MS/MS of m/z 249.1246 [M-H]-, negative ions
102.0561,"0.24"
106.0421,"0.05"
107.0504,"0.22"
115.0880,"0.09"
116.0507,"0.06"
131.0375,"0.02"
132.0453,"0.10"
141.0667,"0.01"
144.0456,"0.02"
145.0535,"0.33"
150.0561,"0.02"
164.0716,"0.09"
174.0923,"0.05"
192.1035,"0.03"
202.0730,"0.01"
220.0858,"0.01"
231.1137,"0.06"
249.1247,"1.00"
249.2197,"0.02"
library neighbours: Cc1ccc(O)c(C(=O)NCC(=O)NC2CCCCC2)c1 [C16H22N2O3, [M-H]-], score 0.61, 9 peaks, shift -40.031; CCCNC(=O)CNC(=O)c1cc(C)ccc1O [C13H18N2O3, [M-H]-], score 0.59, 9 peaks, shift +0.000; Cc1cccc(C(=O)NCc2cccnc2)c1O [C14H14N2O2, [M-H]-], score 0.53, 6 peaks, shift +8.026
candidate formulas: C13H18N2O3 (+0.5 ppm), C8H19ClN6O (+4.0 ppm), C10H19FN2O4 (-4.0 ppm), C7H19N6O2P (+4.7 ppm), C11H15FN6 (-9.4 ppm); 9 CHNOPSFCl formulas within 10 ppm
formula: C13H18N2O3
precursor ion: C13H17N2O3-
fragments: 164.0716 C9H10NO2-; 145.0535 C9H7NO-; 132.0453 C8H6NO-; 115.0880 C5H11N2O-; 107.0504 C7H7O-
rdbe: 6
smiles: CCC(NC(=O)c1cccc(C)c1O)C(=O)NC
instrument: Bruker timsTOF Pro 2
collision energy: 20/40/60 eV combined
ccs: 159.8
